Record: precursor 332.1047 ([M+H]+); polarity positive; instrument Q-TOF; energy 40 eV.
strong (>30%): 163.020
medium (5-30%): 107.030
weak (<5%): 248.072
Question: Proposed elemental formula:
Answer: C16H14FN3O4
Question: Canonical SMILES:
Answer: Cc1nnc(C2COCCN2C(=O)c2cc3cc(F)ccc3o2)o1
